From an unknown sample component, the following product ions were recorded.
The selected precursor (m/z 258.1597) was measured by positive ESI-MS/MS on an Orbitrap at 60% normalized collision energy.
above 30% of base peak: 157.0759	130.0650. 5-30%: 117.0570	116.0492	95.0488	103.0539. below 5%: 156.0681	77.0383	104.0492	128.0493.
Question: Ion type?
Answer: [M+H]+
Question: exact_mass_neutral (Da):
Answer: 257.1528
Question: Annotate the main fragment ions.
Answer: 157.0759 C10H9N2+; 156.0681 C10H8N2+; 95.0488 C6H7O+; 77.0383 C6H5+
Question: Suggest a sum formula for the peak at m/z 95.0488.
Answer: C6H7O+
Question: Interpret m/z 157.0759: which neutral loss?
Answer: C5H11NO
Question: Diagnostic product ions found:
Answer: 77.0383 = phenyl
Question: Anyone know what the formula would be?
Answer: C15H19N3O
Question: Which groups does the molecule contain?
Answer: alcohol; tertiary amine; benzene ring; piperidine; pyrazole
Question: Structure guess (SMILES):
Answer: OC1CCN(Cc2ccn(-c3ccccc3)n2)CC1
